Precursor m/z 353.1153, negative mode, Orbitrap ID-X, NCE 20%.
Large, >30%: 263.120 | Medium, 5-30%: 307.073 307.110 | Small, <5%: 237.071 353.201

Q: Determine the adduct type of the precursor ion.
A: [M+HCOO]-
Q: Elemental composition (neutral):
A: C15H17FN2O4
Q: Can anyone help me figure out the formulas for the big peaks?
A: 307.110 C15H16FN2O4-; 263.120 C14H16FN2O2-
Q: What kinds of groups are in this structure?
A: carboxylic acid, amide, lactam, benzene ring, aryl fluoride
Q: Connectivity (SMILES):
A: O=C(CN1CCCCCC1=O)Nc1ccc(F)c(C(=O)O)c1
